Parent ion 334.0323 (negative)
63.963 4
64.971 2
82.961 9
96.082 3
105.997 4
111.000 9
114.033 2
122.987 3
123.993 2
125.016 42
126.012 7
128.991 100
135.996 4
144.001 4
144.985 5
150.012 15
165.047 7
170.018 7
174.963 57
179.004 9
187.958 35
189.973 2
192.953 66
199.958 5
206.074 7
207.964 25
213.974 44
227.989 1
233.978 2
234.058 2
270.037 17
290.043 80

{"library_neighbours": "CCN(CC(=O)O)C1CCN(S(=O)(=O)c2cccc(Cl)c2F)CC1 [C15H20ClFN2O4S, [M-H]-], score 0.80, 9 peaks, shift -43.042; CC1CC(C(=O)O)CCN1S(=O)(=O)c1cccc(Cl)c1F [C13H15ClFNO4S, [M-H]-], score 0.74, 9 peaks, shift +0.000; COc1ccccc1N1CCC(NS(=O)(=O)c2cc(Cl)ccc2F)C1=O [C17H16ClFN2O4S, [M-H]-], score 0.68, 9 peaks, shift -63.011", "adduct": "[M-H]-", "formula": "C13H15ClFNO4S", "neutral_losses": "CO2 (carbon dioxide) to 290.043", "smiles": "CC1CCC(C(=O)O)CN1S(=O)(=O)c1cccc(Cl)c1F", "instrument": "Bruker timsTOF Pro 2", "collision_energy": "40 eV", "ccs": "171.6"}
